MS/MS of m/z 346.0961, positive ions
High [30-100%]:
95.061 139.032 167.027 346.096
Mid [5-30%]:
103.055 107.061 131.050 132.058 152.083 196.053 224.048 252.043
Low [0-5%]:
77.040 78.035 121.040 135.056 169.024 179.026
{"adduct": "[M+H]+", "neutral_mass": "345.0880", "candidate_formulas": "C17H16ClN3O3 (+2.3 ppm), C12H22ClFNO5P (-5.8 ppm), C17H19Cl2F2N (+7.4 ppm); 84 CHNOPSFCl formulas within 10 ppm", "formula": "C17H16ClN3O3", "smiles": "O=C(CNC(=O)C1CCOc2ccc(Cl)cc21)Nc1cccnc1", "instrument": "Bruker timsTOF Pro 2", "collision_energy": "20/40/60 eV combined", "ccs": "175.2"}
